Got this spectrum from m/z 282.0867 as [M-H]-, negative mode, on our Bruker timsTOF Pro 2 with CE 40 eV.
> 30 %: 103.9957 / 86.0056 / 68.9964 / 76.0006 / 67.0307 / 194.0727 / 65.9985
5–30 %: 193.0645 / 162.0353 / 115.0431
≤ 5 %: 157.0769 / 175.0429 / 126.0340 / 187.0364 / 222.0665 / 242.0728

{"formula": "C13H12F3N3O", "smiles": "O=C(NCC(F)(F)F)c1ccc(Cn2cccn2)cc1"}
